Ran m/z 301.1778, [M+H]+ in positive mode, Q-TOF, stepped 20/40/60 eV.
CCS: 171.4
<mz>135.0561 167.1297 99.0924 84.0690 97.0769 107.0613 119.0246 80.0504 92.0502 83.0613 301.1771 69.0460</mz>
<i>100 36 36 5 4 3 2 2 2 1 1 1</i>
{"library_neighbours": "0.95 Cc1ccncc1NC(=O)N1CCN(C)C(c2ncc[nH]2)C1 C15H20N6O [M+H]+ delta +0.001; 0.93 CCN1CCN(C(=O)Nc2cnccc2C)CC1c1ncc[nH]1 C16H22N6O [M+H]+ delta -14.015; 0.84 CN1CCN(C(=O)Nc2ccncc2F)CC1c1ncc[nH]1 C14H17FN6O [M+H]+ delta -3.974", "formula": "C15H20N6O", "fragments": "167.1297 C8H15N4+; 135.0561 C7H7N2O+; 99.0924 C5H11N2+; 97.0769 C5H9N2+; 84.0690 C4H8N2+", "smiles": "Cc1cncc(NC(=O)N2CCN(C)C(c3ncc[nH]3)C2)c1"}
